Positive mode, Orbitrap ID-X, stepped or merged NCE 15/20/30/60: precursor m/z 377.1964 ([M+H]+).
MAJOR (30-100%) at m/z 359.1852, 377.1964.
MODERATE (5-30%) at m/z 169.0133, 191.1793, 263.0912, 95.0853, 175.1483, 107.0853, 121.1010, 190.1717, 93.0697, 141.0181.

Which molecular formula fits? C21H28O6. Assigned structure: OC(=O)c1cc(=O)c2c(o1)OC1(C)CCC3C(C)(C)C(O)CCC3(C)C1C2.
